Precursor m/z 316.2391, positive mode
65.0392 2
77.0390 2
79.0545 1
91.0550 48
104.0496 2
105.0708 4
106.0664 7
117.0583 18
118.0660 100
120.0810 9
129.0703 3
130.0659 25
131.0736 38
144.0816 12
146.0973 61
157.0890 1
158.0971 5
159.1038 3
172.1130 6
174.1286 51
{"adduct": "[M+H]+", "candidate_formulas": "C19H29N3O (+2.4 ppm), C9H27F2N9O (+3.7 ppm), C14H29F4N3 (+6.5 ppm); 8 CHNOPSFCl formulas within 10 ppm", "formula": "C19H29N3O", "fragments": "174.1286 C12H16N+, 146.0973 C10H12N+, 118.0660 C8H8N+", "smiles": "c1(N2CCCCC2)ccccc1CN(C)C(=O)NC1CCCC1", "name": "3-cyclopentyl-1-methyl-1-{[2-(piperidin-1-yl)phenyl]methyl}urea", "instrument": "Bruker timsTOF Pro 2", "collision_energy": "60 eV", "ccs": "177.8"}
